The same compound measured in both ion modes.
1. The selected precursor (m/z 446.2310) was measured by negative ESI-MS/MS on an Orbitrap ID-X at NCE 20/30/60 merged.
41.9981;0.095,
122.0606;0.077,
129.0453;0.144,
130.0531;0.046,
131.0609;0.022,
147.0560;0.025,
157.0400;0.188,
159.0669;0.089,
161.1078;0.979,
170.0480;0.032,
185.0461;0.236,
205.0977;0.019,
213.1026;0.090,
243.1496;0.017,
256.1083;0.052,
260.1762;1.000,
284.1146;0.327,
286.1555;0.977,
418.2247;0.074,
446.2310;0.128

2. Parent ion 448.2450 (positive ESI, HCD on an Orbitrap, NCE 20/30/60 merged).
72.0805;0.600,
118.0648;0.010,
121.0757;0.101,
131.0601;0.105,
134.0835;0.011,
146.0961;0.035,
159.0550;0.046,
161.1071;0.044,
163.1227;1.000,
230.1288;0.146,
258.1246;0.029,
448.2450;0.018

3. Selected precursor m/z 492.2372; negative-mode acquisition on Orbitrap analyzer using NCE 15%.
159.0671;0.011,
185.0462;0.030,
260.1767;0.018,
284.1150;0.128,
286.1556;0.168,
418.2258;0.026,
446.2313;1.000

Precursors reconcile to 447.2383 from 446.2310 as [M-H]-, 447.2377 from 448.2450 as [M+H]+, 447.2390 from 492.2372 as [M+HCOO]-.
{"formula": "C24H29N7O2", "fragments": "from the [M+HCOO]- precursor, 446.2313 C24H28N7O2-; 286.1556 C16H20N3O2-; 284.1150 C14H14N5O2-; 185.0462 C9H5N4O-", "smiles": "CCCC(NC(=O)Cc1ccc(-n2cnnn2)cc1)C(=O)Nc1cccc(N2CCCC2)c1"}
